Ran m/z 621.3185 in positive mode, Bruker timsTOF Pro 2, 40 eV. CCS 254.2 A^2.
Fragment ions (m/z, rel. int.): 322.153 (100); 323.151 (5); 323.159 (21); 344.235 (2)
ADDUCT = [2M+Na]+
FORMULA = C17H21N3O2
FRAGMENTS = 322.153 C17H21N3NaO2+
